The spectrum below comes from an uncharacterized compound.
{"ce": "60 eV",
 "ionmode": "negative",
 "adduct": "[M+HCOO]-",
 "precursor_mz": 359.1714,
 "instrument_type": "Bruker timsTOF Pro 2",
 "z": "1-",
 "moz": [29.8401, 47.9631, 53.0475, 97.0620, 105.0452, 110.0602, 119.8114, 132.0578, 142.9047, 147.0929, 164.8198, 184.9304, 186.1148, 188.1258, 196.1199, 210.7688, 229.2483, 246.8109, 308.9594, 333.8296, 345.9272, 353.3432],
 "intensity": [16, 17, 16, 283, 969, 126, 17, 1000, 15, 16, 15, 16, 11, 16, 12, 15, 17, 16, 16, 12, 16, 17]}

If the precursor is [M+HCOO]-, then M = 359.1714 - 44.9982 = 314.1732 Da.
Elemental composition C17H22N4O2 (-3.4 ppm, RDBE 9), picked from 29 formulas within 10 ppm.
Formulas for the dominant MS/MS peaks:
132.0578 C7H6N3-, loss of C11H17NO4
110.0602 C6H8NO-, loss of C12H15N3O3
Which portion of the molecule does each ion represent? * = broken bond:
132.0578 *Nc1cnn2ccccc12
With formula C17H22N4O2, the structure that explains the spectrum is O=C(NCC1CCCC2(CCC2)O1)Nc1cnn2ccccc12.
